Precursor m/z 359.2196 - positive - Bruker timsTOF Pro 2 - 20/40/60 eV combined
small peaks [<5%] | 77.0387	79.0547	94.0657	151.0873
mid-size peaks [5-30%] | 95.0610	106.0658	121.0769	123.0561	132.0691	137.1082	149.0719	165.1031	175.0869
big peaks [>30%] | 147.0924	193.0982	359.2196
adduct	[M+H]+
formula	C18H26N6O2
rdbe	9
groups	amide; piperidine; pyrazole
smiles	Cn1cc(C(=O)N2CCCC(Cn3cncn3)C2)c(C2CCOCC2)n1
